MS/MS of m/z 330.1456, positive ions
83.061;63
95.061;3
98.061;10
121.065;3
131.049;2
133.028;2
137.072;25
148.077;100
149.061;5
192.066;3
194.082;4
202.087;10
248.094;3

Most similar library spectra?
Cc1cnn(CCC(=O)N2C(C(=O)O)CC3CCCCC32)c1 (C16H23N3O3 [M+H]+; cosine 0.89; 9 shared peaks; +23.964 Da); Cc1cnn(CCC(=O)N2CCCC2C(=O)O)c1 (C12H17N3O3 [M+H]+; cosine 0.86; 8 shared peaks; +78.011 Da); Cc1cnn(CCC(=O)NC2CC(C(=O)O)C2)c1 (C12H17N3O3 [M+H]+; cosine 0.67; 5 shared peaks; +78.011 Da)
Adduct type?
[M+H]+
Identify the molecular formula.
C17H19N3O4
MS2 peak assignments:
202.087 C12H12NO2+; 148.077 C9H10NO+; 137.072 C7H9N2O+; 98.061 C5H8NO+; 83.061 C4H7N2+
What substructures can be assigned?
carboxylic acid; amide; benzene ring; pyrazole
2D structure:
n1(CCC(=O)N2CCOc3ccccc3C2C(=O)O)cc(C)cn1
Chemical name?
4-[3-(4-methyl-1H-pyrazol-1-yl)propanoyl]-2,3,4,5-tetrahydro-1,4-benzoxazepine-5-carboxylic acid
Instrument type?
Bruker timsTOF Pro 2
CE:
40 eV
Collision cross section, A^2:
175.3
